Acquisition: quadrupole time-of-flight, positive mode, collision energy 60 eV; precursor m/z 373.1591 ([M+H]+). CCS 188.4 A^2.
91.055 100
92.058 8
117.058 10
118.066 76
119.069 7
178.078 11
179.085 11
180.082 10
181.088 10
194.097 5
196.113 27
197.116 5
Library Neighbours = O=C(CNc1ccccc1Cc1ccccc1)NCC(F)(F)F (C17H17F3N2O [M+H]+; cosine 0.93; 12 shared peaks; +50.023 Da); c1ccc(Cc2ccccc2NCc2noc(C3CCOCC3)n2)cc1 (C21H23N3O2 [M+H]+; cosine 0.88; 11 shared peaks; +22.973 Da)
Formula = C20H24N2O3S
Smiles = c1(NCC(=O)N(C)C2CCS(=O)(=O)C2)ccccc1Cc1ccccc1
